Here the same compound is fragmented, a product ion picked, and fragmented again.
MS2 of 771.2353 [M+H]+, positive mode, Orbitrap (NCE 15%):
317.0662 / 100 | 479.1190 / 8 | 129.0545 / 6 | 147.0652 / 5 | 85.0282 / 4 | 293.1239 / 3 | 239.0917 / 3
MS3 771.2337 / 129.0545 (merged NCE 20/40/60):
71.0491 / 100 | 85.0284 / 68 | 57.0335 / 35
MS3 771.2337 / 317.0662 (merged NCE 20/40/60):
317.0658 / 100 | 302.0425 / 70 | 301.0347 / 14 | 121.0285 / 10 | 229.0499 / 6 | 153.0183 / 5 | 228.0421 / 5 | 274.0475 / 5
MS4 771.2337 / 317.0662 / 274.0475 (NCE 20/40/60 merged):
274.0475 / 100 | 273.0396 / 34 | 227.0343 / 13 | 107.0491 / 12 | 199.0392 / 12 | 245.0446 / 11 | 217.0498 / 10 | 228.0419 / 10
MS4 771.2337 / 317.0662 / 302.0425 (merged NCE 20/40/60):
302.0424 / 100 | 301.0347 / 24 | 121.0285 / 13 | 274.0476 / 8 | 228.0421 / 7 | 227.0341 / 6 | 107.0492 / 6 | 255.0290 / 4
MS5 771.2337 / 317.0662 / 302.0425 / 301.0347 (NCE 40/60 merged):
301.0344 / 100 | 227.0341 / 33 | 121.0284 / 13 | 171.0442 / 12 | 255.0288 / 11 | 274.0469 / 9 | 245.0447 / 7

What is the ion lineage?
C34H43O20+, minus C28H34O17 gives C6H9O3+
C34H43O20+, minus C18H30O13 gives C16H13O7+, minus C2H3O gives C14H10O6+
C34H43O20+, minus C18H30O13 gives C16H13O7+, minus CH3 gives C15H10O7+, minus H gives C15H9O7+
{"formula": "C34H42O20", "smiles": "COc1c(O)cc2oc(-c3ccc(O)cc3)c(OC3OC(COC4OC(C)C(O)C(O)C4O)C(O)C(O)C3OC3OC(C)C(O)C(O)C3O)c(=O)c2c1O"}
